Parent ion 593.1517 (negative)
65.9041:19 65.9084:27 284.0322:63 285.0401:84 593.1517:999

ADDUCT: [M-H]-
FORMULA: C27H30O15
CLASS: Flavonoids / Flavonoid glycosides
NP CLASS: Shikimates and Phenylpropanoids > Flavonoids > Flavonols
SMILES: CC1OC(OCC2OC(Oc3c(-c4ccc(O)cc4)oc4cc(O)cc(O)c4c3=O)C(O)C(O)C2O)C(O)C(O)C1O
NAME: Kaempferol 3-robinobioside
REPORTED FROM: Ginkgo biloba, Camellia sinensis and 136 more
INSTRUMENT: Orbitrap ID-X
COLLISION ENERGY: NCE 20
